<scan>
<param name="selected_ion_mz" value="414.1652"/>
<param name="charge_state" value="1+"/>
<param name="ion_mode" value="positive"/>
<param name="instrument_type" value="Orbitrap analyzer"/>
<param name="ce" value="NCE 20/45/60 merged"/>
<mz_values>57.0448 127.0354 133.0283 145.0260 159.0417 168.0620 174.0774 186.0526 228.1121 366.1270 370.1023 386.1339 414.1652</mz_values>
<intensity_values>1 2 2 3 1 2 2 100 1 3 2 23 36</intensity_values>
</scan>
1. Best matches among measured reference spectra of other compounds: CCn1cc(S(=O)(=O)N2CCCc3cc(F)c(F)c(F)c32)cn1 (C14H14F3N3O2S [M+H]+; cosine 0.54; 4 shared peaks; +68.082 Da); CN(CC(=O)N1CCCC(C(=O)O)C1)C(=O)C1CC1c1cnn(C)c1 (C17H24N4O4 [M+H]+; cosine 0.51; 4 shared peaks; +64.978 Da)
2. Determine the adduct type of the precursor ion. [M+H]+
3. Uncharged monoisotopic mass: 413.1576
4. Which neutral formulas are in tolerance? C20H18F3N7 (+0.8 ppm), C13H26F2N7O2PS (+1.2 ppm), C15H32N3O4PS2 (+1.8 ppm), C12H28ClF3N5O3P (+2.1 ppm); 66 CHNOPSFCl formulas within 5 ppm
5. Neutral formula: C20H18F3N7
6. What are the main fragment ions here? 386.1339 C18H15F3N7+
7. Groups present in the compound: benzene ring; pyrazole; pyrimidine; trifluoromethyl
8. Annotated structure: Cn1ncc(-c2nn(C)c3ncnc(N4CCC4)c23)c1-c1ccc(C(F)(F)F)cc1
